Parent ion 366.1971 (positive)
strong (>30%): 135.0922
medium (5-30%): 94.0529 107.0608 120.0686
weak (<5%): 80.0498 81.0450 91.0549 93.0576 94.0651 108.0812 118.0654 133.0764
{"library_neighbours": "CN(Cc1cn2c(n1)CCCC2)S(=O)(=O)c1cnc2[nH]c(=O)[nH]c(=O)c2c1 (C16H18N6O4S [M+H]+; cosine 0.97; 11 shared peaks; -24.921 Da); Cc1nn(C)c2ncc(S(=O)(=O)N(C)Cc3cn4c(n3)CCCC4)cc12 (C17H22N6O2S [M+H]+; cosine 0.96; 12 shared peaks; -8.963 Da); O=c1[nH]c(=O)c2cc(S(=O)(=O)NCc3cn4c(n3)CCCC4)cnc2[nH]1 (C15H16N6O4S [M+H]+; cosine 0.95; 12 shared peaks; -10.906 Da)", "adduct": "[M+H]+", "candidate_formulas": "C25H23N3 (+1.7 ppm), C11H26F3N5O5 (+3.3 ppm), C17H27N5O2S (+3.5 ppm); 42 CHNOPSFCl formulas within 10 ppm", "formula": "C17H27N5O2S", "precursor_ion": "C17H28N5O2S+", "smiles": "Cc1nn(CC(C)C)c(C)c1S(=O)(=O)NCc1cn2c(n1)CCCC2", "name": "N-({5H,6H,7H,8H-imidazo[1,2-a]pyridin-2-yl}methyl)-3,5-dimethyl-1-(2-methylpropyl)-1H-pyrazole-4-sulfonamide", "instrument": "Bruker timsTOF Pro 2", "collision_energy": "60 eV", "ccs": "195.0"}
